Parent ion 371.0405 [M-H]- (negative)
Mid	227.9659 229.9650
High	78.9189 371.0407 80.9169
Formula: C18H17BrN2O2
Fragments: 227.9659 C8H7BrNO2-; 78.9189 Br-
Smiles: COc1ccc(C(=O)NCCc2c[nH]c3ccccc23)cc1Br
Name: 3-bromo-N-[2-(1H-indol-3-yl)ethyl]-4-methoxybenzamide
Instrument: Bruker timsTOF Pro 2
Collision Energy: 20/40/60 eV combined
Ccs: 181.2
